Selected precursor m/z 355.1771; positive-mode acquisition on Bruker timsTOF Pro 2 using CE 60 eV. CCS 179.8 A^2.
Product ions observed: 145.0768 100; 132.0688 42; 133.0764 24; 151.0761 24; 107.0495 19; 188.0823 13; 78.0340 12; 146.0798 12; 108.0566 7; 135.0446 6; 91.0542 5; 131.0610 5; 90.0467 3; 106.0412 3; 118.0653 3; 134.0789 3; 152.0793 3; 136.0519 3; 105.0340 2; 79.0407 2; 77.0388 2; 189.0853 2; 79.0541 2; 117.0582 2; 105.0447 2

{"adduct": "[M+H]+", "precursor_ion": "C19H23N4O3+", "diagnostic_ions": "107.0495 = hydroxybenzyl; 91.0542 = benzyl/tropylium", "formula": "C19H22N4O3", "smiles": "COc1ccc(CNC(=O)NCCc2cn3ccccc3n2)cc1OC", "name": "1-[(3,4-dimethoxyphenyl)methyl]-3-(2-{imidazo[1,2-a]pyridin-2-yl}ethyl)urea"}
